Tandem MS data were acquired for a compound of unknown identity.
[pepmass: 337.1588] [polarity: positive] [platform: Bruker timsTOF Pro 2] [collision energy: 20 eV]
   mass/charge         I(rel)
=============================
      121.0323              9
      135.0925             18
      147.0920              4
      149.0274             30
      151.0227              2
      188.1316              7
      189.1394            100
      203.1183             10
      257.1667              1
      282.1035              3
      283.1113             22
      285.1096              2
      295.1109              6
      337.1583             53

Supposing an [M+H]+ ion, M works out to 337.1588 - 1.0073 = 336.1515 Da.
51 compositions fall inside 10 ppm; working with C17H24N2O3S (+2.3 ppm; RDBE 7).
Main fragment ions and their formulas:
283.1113 C13H19N2O3S+, loss of C4H6
203.1183 C12H15N2O+, loss of C5H10O2S
189.1394 C12H17N2+, loss of C5H8O3S
149.0274 C5H9O3S+, loss of C12H16N2
135.0925 C8H11N2+, loss of C9H14O3S
Fragments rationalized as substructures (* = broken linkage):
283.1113 *N1CCN(C(=O)CCCS(C)(=O)=O)c2ccccc21
189.1394 *N1CCN(CC2CC2)c2ccccc21
149.0274 *C(=O)CCCS(C)(=O)=O
135.0925 *N1CCN(*)c2ccccc21
Note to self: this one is c12ccccc1N(C(=O)CCCS(C)(=O)=O)CCN2CC1CC1, C17H24N2O3S.
